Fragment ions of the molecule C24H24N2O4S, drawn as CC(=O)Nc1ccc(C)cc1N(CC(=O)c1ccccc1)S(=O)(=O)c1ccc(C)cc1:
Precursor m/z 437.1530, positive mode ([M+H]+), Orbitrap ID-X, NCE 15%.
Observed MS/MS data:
177.1022	31
221.1076	7
264.1256	6
281.1286	56
282.1364	100
377.1315	10
395.1427	6
437.1540	7
